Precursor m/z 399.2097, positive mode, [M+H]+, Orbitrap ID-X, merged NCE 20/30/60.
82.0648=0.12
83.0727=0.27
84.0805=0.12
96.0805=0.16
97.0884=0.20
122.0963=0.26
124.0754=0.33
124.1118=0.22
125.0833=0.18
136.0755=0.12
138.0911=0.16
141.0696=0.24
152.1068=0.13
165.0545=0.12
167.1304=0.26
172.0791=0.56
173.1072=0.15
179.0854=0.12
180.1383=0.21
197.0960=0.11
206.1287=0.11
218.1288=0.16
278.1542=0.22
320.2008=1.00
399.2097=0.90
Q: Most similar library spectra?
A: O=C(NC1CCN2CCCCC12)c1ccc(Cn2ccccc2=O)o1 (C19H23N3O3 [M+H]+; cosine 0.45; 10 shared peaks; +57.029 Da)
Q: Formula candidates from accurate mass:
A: C23H30N2O2S (-0.9 ppm), C17H29F3N2O5 (-1.1 ppm), C19H33ClF2O4 (-2.8 ppm), C12H27FN8O6 (-3.4 ppm); 36 CHNOPSFCl formulas within 5 ppm
Q: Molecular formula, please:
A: C23H30N2O2S
Q: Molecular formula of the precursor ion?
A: C23H31N2O2S+
Q: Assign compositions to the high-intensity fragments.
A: 320.2008 C22H26NO+; 172.0791 C8H14NOS+; 167.1304 C10H17NO+; 124.0754 C7H10NO+; 83.0727 C5H9N+
Q: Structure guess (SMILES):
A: CN=S1(=O)CCCC2(CCCN2C(=O)CCCc2ccc3ccccc3c2)C1
